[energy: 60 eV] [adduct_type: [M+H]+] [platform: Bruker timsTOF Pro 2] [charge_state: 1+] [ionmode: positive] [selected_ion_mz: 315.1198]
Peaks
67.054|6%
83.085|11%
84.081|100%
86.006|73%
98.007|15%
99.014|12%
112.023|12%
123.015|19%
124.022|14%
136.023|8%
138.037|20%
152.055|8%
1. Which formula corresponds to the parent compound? C14H22N2O2S2
2. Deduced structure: O=S(=O)(CC1CCCC1)N1CCCCC1c1nccs1
